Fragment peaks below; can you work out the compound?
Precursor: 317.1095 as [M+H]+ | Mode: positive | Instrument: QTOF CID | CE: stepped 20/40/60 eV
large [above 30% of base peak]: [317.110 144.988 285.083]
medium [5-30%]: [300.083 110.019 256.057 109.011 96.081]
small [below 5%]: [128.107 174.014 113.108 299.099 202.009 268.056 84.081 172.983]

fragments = 300.083 C14H19ClNO2S+, 285.083 C13H18ClN2OS+, 144.988 C6H6ClS+
formula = C14H21ClN2O2S
groups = amide, methoxy, primary amine, piperidine, thiophene, aryl chloride
smiles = COC1CCN(C(=O)C(C)c2ccc(Cl)s2)C(CN)C1
name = 1-[2-(aminomethyl)-4-methoxypiperidin-1-yl]-2-(5-chlorothiophen-2-yl)propan-1-one
